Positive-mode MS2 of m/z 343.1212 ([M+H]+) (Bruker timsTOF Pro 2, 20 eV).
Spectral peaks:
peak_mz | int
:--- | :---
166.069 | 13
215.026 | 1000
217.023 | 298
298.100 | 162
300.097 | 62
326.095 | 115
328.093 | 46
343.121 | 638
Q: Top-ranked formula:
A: C19H19ClN2O2
Q: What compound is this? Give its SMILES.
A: NC(=O)C1CCN(C(=O)c2cc(-c3ccccc3)ccc2Cl)CC1
Q: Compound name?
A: 1-{4-chloro-[1,1'-biphenyl]-3-carbonyl}piperidine-4-carboxamide
